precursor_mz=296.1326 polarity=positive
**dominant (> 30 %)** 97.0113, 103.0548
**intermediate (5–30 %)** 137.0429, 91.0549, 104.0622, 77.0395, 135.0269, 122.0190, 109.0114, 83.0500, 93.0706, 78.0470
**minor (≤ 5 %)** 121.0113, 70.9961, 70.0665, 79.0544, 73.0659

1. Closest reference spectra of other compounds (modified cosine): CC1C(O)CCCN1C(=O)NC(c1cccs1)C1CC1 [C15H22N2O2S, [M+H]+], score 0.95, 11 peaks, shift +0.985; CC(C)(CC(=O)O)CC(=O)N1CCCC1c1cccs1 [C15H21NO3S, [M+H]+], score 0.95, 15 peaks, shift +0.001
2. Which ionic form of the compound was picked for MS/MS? [M+H]+
3. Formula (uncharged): C15H21NO3S
4. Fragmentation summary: 137.0429 C8H9S+, 135.0269 C8H7S+, 122.0190 C7H6S+, 97.0113 C5H5S+, 77.0395 C6H5+
5. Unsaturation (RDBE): 6
6. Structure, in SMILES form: C(C)(C)(CC(=O)O)CC(=O)N1CCCC1c1ccsc1
7. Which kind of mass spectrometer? Bruker timsTOF Pro 2
8. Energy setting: 60 eV
